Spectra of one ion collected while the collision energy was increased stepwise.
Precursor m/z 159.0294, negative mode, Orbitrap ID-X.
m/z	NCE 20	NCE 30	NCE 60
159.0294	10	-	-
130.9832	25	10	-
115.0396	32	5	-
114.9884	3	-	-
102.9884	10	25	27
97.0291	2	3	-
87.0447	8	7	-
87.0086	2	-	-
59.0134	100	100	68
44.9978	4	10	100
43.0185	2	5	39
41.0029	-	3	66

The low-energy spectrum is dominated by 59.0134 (C2H3O2-), the high-energy spectrum by 44.9978 (CHO2-).
ADDUCT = [M-H]-
FRAGMENTS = 115.0396 C5H7O3-, 59.0134 C2H3O2-, 44.9978 CHO2-, 43.0185 C2H3O-, 41.0029 C2HO-
FORMULA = C6H8O5
NP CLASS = Fatty acids; Fatty Acids and Conjugates
SMILES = O=C(O)CCCC(=O)C(=O)O
NAME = 2-Oxoadipic acid
MAIN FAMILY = Hominidae
